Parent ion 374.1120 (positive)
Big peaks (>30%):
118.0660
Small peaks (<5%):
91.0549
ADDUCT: [M+H]+
NEUTRAL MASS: 373.1038
FORMULA: C19H14F3N3O2
PRECURSOR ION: C19H15F3N3O2+
SMILES: CC(=O)N1c2ccccc2CC1c1nc(C(F)(F)c2ccc(F)cc2)no1
INSTRUMENT: Bruker timsTOF Pro 2
COLLISION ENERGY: 40 eV
CCS: 183.2
